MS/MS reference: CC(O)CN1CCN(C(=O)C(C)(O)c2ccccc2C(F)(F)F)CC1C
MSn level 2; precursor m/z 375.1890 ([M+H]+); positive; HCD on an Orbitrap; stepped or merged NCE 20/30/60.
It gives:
[
[375.189,999] [C18H26F3N2O3+]
[357.178,596] [C18H24F3N2O2+]
[329.184,253] [C17H24F3N2O+]
[300.121,230] [C15H17F3NO2+]
[282.110,302] [C15H15F3NO+]
[189.052,252] [C9H8F3O+]
[173.057,372] [C9H8F3+]
[171.041,593] [C9H6F3+]
[159.149,407] [C8H19N2O+]
[157.133,459] [C8H17N2O+]
[156.126,770] [C8H16N2O+]
[153.051,300] [C9H7F2+]
[111.091,386] [C6H11N2+]
[98.084,520] [C5H10N2+]
[84.080,457] [C5H10N+]
[43.018,380] [C2H3O+]
]
